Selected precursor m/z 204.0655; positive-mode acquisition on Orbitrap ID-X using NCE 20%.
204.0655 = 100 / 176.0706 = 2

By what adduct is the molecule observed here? [M+H]+
Composition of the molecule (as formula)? C11H9NO3
What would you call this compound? 6-(furan-2-yl)-2-methylpyridine-3-carboxylic acid
Connectivity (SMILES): Cc1nc(-c2ccco2)ccc1C(=O)O
